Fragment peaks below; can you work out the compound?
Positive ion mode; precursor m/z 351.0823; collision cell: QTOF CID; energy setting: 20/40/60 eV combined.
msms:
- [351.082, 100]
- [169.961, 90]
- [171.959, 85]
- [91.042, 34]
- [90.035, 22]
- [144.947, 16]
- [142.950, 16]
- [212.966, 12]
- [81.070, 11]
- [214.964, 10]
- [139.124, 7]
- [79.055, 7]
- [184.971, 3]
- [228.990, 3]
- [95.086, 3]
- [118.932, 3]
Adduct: [M+H]+
Formula: C15H19BrN4O
Smiles: Brc1cncc(CNc2nnc(CC3CCCCC3)o2)c1
